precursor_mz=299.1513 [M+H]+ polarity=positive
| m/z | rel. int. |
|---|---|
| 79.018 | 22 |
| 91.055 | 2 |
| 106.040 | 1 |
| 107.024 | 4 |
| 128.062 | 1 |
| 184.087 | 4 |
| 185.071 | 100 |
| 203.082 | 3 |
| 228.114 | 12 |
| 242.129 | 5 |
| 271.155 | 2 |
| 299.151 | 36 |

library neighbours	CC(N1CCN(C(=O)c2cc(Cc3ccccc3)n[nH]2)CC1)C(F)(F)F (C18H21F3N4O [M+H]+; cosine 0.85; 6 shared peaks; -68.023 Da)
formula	C16H18N4O2
fragments	242.129 C14H16N3O+; 228.114 C13H14N3O+; 185.071 C11H9N2O+; 184.087 C11H10N3+; 79.018 C5H3O+
smiles	CN1CCN(C(=O)c2cc(Cc3ccccc3)n[nH]2)CC1=O
instrument	Bruker timsTOF Pro 2
collision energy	stepped 20/40/60 eV
